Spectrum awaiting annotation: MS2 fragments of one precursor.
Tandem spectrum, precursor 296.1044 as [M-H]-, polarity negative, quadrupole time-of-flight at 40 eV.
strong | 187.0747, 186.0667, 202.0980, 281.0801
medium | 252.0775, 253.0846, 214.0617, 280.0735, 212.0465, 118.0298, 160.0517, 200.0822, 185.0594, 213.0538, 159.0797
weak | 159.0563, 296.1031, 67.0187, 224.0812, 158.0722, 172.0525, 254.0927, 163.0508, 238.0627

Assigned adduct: [M-H]-. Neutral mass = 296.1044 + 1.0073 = 297.1117 Da.
32 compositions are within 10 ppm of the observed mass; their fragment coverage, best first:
C16H15N3O3 +1.1 ppm, 100%
C10H16N7O2P +4.6 ppm, 100%
C9H12FN9O2 +6.3 ppm, 100%
C9H15N9OS -1.2 ppm, 98%
Tie-break: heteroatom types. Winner C16H15N3O3 (+1.1 ppm, RDBE 11); runner-up C10H16N7O2P needs more element kinds.
Top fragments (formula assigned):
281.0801 C15H11N3O3-, loss of a methyl radical (CH3)
280.0735 C15H10N3O3-, loss of CH4
252.0775 C14H10N3O2-, loss of C2H4O
214.0617 C11H8N3O2-, loss of C5H6O
212.0465 C11H6N3O2-, loss of C5H8O
202.0980 C11H12N3O-, loss of C5H2O2
186.0667 C10H8N3O-, loss of C6H6O2
The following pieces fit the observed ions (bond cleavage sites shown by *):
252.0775 *c1cccc(-c2cc(NC(=O)c3ccoc3)n(*)n2)c1
202.0980 *Nc1cc(-c2cccc(OC)c2)nn1C
The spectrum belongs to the C16H15N3O3 compound c1occc1C(=O)Nc1cc(-c2cccc(OC)c2)nn1C.
